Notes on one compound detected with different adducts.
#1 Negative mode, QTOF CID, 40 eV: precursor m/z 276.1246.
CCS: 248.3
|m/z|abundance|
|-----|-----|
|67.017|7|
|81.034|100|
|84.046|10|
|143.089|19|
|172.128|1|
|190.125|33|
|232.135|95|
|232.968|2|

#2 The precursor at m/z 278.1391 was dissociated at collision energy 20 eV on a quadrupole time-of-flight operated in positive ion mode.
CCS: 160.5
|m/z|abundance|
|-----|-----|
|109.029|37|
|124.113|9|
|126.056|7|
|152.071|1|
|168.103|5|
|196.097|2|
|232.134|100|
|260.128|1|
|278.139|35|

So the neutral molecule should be 277.1319 from 276.1246 as [M-H]-, 277.1318 from 278.1391 as [M+H]+.
Question: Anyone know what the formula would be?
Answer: C15H19NO4
Question: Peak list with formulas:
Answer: from the [M-H]- precursor, 232.135 C14H18NO2-, 190.125 C12H16NO-, 84.046 C4H6NO-, 81.034 C5H5O-, 67.017 C4H3O-
Question: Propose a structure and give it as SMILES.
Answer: Cc1ccc(C(=O)N2C(C(=O)O)CC3CCCCC32)o1
Question: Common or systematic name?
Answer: 1-(5-methylfuran-2-carbonyl)-octahydro-1H-indole-2-carboxylic acid
